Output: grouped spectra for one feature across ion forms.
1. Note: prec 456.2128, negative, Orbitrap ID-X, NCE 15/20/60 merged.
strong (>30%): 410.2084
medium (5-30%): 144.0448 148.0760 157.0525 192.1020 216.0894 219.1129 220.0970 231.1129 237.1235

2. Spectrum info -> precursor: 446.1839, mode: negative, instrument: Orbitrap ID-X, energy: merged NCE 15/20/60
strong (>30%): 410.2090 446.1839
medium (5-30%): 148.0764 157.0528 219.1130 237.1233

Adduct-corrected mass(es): 411.2146 from 456.2128 as [M+HCOO]-; 411.2145 from 446.1839 as [M+Cl]-.
formula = C23H29N3O4
fragments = from the [M+HCOO]- precursor, 410.2084 C23H28N3O4-; 237.1235 C12H17N2O3-; 220.0970 C12H14NO3-; 157.0525 C10H7NO-; 148.0760 C9H10NO-
class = Organoheterocyclic compounds > Indoles and derivatives
name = ETHYL 5-(2-{[2-(5-METHOXY-1H-INDOL-3-YL)ETHYL]CARBAMOYL}ETHYL)-2,4-DIMETHYL-1H-PYRROLE-3-CARBOXYLATE
smiles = CCOC(=O)c1c(C)[nH]c(CCC(=O)NCCc2c[nH]c3ccc(OC)cc23)c1C
